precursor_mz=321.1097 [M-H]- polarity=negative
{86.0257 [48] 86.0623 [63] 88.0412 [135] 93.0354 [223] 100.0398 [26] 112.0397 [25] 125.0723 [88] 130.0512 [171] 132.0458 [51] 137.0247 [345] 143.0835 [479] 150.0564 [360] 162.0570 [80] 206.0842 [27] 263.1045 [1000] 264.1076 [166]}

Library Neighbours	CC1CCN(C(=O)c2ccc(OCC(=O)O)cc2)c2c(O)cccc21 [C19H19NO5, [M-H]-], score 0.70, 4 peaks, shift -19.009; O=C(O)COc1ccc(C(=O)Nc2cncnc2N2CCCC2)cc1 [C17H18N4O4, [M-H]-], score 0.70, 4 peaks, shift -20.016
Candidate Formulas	C15H18N2O6 (+1.5 ppm), C14H23ClO6 (-4.2 ppm), C9H19N6O5P (+4.7 ppm), C15H27ClOS2 (-6.9 ppm), C7H21Cl2FN8O (-9.2 ppm); 60 CHNOPSFCl formulas within 10 ppm
Formula	C15H18N2O6
Fragments	263.1045 C13H15N2O4-, 150.0564 C8H8NO2-, 143.0835 C6H11N2O2-, 93.0354 C6H5O-, 88.0412 C3H6NO2-
Groups	carboxylic acid, amide, benzene ring, morpholine
Smiles	CNC(=O)C1CN(C(=O)c2ccc(OCC(=O)O)cc2)CCO1
Instrument	Bruker timsTOF Pro 2
Collision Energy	40 eV
Ccs	168.6
